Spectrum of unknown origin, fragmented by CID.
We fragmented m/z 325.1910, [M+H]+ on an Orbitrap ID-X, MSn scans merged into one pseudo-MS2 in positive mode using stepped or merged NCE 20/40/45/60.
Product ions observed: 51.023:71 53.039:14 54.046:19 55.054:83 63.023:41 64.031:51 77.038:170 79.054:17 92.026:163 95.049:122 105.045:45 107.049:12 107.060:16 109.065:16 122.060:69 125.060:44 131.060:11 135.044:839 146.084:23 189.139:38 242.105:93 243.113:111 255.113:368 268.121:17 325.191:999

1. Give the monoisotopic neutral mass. 324.1838
2. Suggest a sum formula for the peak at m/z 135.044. C8H7O2+
3. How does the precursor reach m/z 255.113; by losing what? C5H10
4. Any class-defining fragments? 135.044 = methylenedioxybenzyl or methoxybenzoyl, 77.038 = phenyl
5. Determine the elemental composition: C20H24N2O2
6. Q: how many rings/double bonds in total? 10
7. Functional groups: amide; methoxy; aniline nitrogen; benzene ring; piperidine
8. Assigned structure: COc1ccc(C(=O)Nc2ccc(N3CCCCC3C)cc2)cc1
9. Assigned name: 4-methoxy-N-[4-(2-methyl-1-piperidinyl)phenyl]benzamide
